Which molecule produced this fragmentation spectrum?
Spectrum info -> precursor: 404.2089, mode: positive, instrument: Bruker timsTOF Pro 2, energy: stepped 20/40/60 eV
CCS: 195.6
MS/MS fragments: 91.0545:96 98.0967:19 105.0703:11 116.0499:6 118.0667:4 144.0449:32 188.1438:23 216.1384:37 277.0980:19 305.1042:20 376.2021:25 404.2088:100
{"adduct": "[M+H]+", "precursor_ion": "C23H26N5O2+", "formula": "C23H25N5O2", "rdbe": "14", "smiles": "O=C(NCc1ccc(C(=O)N2CCCCCC2)cc1)c1ccc(-n2ccnn2)cc1"}
